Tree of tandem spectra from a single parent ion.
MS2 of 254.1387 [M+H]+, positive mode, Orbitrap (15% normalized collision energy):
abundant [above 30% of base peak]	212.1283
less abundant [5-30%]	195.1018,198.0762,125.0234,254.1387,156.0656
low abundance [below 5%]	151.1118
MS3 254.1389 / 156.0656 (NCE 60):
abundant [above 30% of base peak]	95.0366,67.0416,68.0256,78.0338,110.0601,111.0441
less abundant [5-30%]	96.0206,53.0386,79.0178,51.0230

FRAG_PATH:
C13H20NO4+, minus C6H10O gives C7H10NO3+
1. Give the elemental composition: C13H19NO4
2. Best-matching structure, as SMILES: CCC(C)C(NC(C)=O)c1cc(OC)cc(=O)o1
3. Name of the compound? Campyrone A
4. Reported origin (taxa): Aspergillus niger
